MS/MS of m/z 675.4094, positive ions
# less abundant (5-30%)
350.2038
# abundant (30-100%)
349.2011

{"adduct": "[2M+Na]+", "formula": "C19H26N4O", "instrument": "Bruker timsTOF Pro 2", "collision_energy": "40 eV", "ccs": "290.0"}
